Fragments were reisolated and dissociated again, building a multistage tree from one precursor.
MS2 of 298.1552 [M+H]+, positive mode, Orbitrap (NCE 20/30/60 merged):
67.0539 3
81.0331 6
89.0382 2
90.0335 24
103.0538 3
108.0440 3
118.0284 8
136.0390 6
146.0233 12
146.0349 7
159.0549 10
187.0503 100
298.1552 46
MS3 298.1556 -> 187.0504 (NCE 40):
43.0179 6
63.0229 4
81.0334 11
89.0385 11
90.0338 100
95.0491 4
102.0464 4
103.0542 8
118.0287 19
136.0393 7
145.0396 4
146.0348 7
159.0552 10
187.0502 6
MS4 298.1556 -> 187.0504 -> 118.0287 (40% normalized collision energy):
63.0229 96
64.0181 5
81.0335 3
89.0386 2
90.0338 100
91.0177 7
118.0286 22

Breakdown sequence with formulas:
C17H20N3O2+ -(C7H13N)-> C10H7N2O2+ -(C3H3NO)-> C7H4NO+
1. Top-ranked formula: C17H19N3O2
2. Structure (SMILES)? C1CN(C(=O)c2ccc(-c3nnc(C)o3)cc2)CC1C1CC1
